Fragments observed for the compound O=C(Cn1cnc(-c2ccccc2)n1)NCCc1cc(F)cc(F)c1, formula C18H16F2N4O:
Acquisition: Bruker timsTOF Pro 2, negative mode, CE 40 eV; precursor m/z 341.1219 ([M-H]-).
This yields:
Dominant (above 30% of base peak)	127.035 [C7H5F2-]
Intermediate (5-30%)	116.048	271.119
CCS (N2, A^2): 206.3
